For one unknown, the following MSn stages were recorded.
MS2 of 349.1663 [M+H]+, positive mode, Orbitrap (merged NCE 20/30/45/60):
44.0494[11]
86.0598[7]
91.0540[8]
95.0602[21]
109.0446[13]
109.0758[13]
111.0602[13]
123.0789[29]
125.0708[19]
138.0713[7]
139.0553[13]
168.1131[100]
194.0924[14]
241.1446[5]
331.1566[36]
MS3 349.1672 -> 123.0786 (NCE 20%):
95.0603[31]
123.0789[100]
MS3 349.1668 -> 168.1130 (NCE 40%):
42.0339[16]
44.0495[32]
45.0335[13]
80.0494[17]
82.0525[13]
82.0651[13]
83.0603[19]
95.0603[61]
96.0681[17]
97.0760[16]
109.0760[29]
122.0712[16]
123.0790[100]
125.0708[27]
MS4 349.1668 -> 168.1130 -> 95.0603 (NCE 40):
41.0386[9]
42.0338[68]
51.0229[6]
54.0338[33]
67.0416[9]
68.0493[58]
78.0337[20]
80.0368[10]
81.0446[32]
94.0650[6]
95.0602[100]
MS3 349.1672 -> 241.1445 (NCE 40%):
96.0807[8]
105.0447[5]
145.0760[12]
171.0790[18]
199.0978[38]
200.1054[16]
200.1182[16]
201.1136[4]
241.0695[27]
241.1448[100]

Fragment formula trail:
C17H22FN4O3+ -(C11H13FNO3)-> C6H9N3+
C17H22FN4O3+ -(C9H8FNO2)-> C8H14N3O+ -(C3H7NO)-> C5H7N2+
C17H22FN4O3+ -(C3H5FO3)-> C14H17N4+
Suggest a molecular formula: C17H21FN4O3. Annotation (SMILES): Cn1cc(C2CN(C(=O)NCc3ccc(CO)c(F)c3)CCO2)cn1.
